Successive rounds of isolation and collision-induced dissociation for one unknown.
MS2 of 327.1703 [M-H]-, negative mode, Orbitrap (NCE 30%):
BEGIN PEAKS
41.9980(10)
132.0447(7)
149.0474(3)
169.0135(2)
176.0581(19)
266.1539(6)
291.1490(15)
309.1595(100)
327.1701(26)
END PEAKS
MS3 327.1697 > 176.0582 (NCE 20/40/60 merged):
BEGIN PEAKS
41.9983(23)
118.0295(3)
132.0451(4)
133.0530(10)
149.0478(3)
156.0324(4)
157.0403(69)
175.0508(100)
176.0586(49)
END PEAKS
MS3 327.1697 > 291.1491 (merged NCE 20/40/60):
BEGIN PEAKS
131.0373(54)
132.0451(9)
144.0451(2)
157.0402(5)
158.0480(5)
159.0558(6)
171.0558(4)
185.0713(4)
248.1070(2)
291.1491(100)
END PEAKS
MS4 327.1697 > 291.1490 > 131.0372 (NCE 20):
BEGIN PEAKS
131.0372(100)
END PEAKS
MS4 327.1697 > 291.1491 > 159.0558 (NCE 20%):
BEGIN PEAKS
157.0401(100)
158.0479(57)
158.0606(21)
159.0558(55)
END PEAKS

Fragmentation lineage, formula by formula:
C19H23N2O3- -(C10H15O)-> C9H8N2O2-
C19H23N2O3- -(H4O2)-> C19H19N2O- -(C11H14N)-> C8H5NO-
C19H23N2O3- -(H4O2)-> C19H19N2O- -(C10H12)-> C9H7N2O-
{"formula": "C19H24N2O3", "smiles": "c1cccc(CCC(C)NCC(O)c2ccc(O)c(C(N)=O)c2)c1", "name": "labetalol"}
